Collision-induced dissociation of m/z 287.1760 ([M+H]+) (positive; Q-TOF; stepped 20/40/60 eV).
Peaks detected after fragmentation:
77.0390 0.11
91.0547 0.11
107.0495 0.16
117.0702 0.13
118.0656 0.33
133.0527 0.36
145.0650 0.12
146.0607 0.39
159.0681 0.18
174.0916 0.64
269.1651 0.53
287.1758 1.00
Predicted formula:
C17H22N2O2
Structural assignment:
N#CCCCOc1cccc(CN2CC(O)C3(CC3)C2)c1
